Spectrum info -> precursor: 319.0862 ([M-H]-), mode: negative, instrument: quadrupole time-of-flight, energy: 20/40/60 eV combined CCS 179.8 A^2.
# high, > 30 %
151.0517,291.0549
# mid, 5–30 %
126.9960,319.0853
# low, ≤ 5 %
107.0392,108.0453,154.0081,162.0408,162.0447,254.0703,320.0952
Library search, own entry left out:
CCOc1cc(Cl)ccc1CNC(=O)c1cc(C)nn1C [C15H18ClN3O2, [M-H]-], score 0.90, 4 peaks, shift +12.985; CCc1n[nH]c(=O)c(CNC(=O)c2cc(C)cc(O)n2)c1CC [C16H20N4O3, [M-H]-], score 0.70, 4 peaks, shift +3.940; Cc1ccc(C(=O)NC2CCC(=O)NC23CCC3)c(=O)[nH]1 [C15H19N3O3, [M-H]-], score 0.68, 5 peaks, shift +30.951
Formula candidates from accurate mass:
C16H17ClN2O3 (+2.2 ppm), C14H19ClF2N2S (+2.9 ppm), C9H20O12 (-6.2 ppm), C10H17F4N2O3P (+6.8 ppm), C13H17FO8 (+8.5 ppm); 76 CHNOPSFCl formulas within 10 ppm
Determine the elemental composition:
C16H17ClN2O3
Major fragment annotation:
291.0549 C14H12ClN2O3-, 154.0081 C7H5ClNO-, 151.0517 C7H7N2O2-, 126.9960 C6H4ClO-, 108.0453 C6H6NO-
Connectivity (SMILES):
CCOc1cc(Cl)ccc1CNC(=O)c1ccc(=O)n(C)c1
